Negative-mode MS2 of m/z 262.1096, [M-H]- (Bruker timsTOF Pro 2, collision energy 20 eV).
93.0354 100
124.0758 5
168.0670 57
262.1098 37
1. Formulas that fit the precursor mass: C11H18FNO5 (-0.1 ppm), C12H22FNS2 (-3.4 ppm), C14H17NO4 (+4.3 ppm), C11H21NO4S (-8.6 ppm), C15H18FNS (+9.4 ppm); 15 CHNOPSFCl formulas within 10 ppm
2. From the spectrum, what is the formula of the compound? C14H17NO4
3. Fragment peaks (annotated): 168.0670 C8H10NO3-, 124.0758 C7H10NO-, 93.0354 C6H5O-
4. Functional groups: carboxylic acid, amide, benzene ring
5. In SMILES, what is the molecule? CC(CNC(=O)C1CC1C(=O)O)Oc1ccccc1
